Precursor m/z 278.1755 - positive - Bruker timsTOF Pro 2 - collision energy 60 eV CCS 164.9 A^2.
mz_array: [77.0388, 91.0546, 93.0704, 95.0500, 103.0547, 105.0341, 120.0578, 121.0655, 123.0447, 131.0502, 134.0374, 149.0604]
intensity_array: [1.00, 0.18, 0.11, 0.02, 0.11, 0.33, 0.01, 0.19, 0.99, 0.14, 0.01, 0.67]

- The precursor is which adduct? [M+H]+
- Based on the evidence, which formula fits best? C16H23NO3
- What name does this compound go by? 1-[(2,3-dihydro-1,4-benzodioxin-6-yl)methyl]-3-ethoxypiperidine
- Assigned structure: CCOC1CCCN(Cc2ccc3c(c2)OCCO3)C1
